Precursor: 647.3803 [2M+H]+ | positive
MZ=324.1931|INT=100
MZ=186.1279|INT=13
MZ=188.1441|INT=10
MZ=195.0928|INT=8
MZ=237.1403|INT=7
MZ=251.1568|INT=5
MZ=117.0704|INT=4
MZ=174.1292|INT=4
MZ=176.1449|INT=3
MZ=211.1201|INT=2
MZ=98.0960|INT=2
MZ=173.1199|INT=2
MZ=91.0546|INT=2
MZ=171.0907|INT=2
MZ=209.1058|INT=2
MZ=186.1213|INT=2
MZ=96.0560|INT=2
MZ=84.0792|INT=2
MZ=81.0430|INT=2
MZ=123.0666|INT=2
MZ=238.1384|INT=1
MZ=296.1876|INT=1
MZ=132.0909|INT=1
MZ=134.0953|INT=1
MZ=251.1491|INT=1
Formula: C17H21N7
Precursor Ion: C34H43N14+
Fragments: 324.1931 C17H22N7+; 188.1441 C13H18N+; 186.1279 C13H16N+
Diagnostic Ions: 91.0546 = benzyl/tropylium
Groups: tertiary amine; benzene ring; piperidine
Name: N-{[(2S,3R)-1-methyl-2-phenylpiperidin-3-yl]methyl}-[1,2,3,4]tetrazolo[1,5-b]pyridazin-6-amine
Smiles: CN1CCCC(CNc2ccc3nnnn3n2)C1c1ccccc1
Instrument: Bruker timsTOF Pro 2
Collision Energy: 20/40/60 eV combined
Ccs: 251.4
